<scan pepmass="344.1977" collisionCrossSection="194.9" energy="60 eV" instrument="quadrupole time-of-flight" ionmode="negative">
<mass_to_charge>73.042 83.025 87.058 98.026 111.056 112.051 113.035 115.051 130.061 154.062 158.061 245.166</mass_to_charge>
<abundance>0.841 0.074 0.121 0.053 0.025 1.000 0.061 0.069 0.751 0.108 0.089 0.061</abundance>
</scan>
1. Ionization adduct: [M-H]-
2. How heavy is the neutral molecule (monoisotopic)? 345.2052
3. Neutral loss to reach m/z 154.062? C13H18O
4. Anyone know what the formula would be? C19H27N3O3
5. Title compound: N-[({7,7-dimethyl-6,7,8,9-tetrahydro-5H-benzo[7]annulen-5-yl}carbamoyl)methyl]-2-acetamidoacetamide
6. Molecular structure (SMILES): CC(=O)NCC(=O)NCC(=O)NC1CC(C)(C)CCc2ccccc21
